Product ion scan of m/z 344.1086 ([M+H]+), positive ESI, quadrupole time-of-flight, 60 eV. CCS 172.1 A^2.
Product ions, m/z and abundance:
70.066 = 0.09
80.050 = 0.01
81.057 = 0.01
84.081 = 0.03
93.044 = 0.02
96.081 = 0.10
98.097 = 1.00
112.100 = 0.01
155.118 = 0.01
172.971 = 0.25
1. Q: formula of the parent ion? C13H23BrN5O+
2. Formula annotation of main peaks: 172.971 C5H6BrN2+; 98.097 C6H12N+; 96.081 C6H10N+; 84.081 C5H10N+; 70.066 C4H8N+
3. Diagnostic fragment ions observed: 70.066 = pyrrolinium (proline/pyrrolidine immonium)
4. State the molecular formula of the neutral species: C13H22BrN5O
5. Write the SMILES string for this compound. CN(CC1CCCN1C)C(=O)NCc1nn(C)cc1Br
